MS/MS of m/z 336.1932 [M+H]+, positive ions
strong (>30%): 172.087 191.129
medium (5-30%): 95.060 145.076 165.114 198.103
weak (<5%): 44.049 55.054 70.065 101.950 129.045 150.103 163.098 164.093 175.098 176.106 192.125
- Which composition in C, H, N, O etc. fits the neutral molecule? C18H21N7
- Propose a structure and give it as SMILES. CN(C)c1cc(N2CCN(c3ncnc4ccccc34)CC2)ncn1
- Which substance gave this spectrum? N,N-dimethyl-6-[4-(quinazolin-4-yl)piperazin-1-yl]pyrimidin-4-amine
- Which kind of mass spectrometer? Orbitrap ID-X
- CE: NCE 60%
